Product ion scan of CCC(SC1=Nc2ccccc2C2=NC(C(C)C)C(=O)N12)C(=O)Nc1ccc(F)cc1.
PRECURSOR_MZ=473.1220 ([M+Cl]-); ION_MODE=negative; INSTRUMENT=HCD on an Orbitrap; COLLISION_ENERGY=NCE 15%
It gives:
210.0385   4, 242.0924   13, 258.0695   18, 300.1165   11, 335.1304   100, 437.1444   30 = C23H22FN4O2S-, 473.1211   2
